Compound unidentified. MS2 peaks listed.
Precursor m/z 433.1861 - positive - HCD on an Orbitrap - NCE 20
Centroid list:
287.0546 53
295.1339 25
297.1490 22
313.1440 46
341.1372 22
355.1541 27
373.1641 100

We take [M+H]+, so the intact neutral weighs 433.1861 - 1.0073 = 432.1788 Da.
Of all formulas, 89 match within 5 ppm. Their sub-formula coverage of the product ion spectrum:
C18H25N8O3P +0.2 ppm, 100%
C23H28O8 +0.9 ppm, 100%
C11H29ClN10O4S +1.3 ppm, 100%
C17H21FN10O3 +1.4 ppm, 100%
C13H26F2N6O8 +1.9 ppm, 93%
Coverage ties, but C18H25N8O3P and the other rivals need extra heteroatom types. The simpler C23H28O8 is right (+0.9 ppm; RDBE 10).
Can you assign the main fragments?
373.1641 C21H25O6+, loss of acetic acid (C2H4O2)
355.1541 C21H23O5+, loss of C2H6O3
313.1440 C19H21O4+, loss of C4H8O4
297.1490 C19H21O3+, loss of C4H8O5
295.1339 C19H19O3+, loss of C4H10O5
Bond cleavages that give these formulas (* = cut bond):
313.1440 *C1CC(*)C2(C)CCC3C(=O)OC(c4ccoc4)CC3(C)C2C1=O
Biosynthesis-based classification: Terpenoids / Diterpenoids
Assigned: Salvinorin A / C23H28O8 / o1ccc(C2CC3(C)C(CCC4(C)C(C(=O)OC)CC(OC(C)=O)C(=O)C43)C(=O)O2)c1
